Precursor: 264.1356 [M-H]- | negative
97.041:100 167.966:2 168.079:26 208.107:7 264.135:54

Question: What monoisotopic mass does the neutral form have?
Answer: 265.1426
Question: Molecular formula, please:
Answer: C13H19N3O3
Question: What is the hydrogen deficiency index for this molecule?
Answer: 6
Question: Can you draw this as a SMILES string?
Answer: Cc1cc(NC(=O)CN(C)C(=O)C2CCCC2)no1
Question: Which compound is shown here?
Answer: 2-(1-cyclopentyl-N-methylformamido)-N-(5-methyl-1,2-oxazol-3-yl)acetamide
Question: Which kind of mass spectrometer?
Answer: Bruker timsTOF Pro 2
Question: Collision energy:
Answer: 20 eV
Question: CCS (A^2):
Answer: 168.2
